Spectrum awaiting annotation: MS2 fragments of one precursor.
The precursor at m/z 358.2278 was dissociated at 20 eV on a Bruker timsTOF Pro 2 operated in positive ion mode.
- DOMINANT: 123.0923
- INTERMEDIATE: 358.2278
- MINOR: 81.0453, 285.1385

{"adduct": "[M+H]+", "formula": "C16H31N5O2S", "groups": "tertiary amine; sulfonamide; pyrazole", "smiles": "CCCn1cc(CN2CCCN(S(=O)(=O)N(CC)CC)CC2)cn1"}
